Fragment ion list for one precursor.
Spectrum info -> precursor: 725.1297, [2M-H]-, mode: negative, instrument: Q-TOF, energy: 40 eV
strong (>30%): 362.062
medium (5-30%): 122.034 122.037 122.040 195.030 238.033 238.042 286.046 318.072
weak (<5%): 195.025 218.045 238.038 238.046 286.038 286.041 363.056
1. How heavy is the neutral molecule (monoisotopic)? 363.0689
2. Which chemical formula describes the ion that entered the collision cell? C32H27F2N6O8S2-
3. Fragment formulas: 362.062 C16H13FN3O4S-; 318.072 C15H13FN3O2S-
4. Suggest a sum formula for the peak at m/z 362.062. C16H13FN3O4S-
5. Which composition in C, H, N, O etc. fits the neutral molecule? C16H14FN3O4S
6. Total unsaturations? 11
7. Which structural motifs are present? carboxylic acid; amide; methoxy; benzene ring; thiophene; pyrazole; aryl fluoride
8. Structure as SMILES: C(C(=O)O)n1ccc(NC(=O)c2sc3cccc(F)c3c2COC)n1
